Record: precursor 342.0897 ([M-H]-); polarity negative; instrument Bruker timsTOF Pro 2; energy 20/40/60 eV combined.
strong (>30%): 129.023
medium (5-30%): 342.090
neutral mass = 343.0967
formula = C14H19Cl2N5O
groups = amide, pyrazole, aryl chloride
smiles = Cc1nn(CCNC(=O)Cn2nc(C)c(Cl)c2C)c(C)c1Cl
name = 2-(4-chloro-3,5-dimethyl-1H-pyrazol-1-yl)-N-[2-(4-chloro-3,5-dimethyl-1H-pyrazol-1-yl)ethyl]acetamide
